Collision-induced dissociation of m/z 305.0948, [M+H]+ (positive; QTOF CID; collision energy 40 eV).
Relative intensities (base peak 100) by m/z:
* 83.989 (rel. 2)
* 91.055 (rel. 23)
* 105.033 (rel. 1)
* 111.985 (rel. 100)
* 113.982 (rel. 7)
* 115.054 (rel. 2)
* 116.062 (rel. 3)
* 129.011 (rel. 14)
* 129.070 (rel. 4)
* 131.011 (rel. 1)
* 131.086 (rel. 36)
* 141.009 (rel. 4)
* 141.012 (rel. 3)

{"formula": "C15H16N2O3S", "smiles": "CCC(CNC(=O)c1cscn1)(C(=O)O)c1ccccc1"}
